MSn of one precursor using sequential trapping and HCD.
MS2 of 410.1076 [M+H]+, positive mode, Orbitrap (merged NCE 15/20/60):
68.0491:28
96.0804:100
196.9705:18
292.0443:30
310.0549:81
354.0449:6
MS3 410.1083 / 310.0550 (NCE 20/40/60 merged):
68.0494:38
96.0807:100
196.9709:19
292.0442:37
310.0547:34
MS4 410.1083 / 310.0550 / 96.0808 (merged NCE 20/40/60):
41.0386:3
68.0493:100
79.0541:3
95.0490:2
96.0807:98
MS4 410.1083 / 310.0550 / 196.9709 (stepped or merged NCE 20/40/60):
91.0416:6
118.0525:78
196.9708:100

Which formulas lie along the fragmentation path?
C18H25BrN3O3+, minus C5H8O2 gives C13H17BrN3O+, minus C7H7BrN2O gives C6H10N+
C18H25BrN3O3+, minus C5H8O2 gives C13H17BrN3O+, minus C6H11NO gives C7H6BrN2+
- Candidate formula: C18H24BrN3O3
- Inferred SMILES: CC(C)(C)OC(=O)N1C2CCC(C2)C1C(=O)Nc1ccc(Br)cc1N
